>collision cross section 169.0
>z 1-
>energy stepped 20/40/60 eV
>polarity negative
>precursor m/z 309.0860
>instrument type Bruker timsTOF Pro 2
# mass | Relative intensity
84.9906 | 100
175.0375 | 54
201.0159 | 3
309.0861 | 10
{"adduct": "[M-H]-", "formula": "C15H13F3N2O2", "smiles": "Cc1ccncc1NC(=O)Cc1cccc(OC(F)(F)F)c1"}
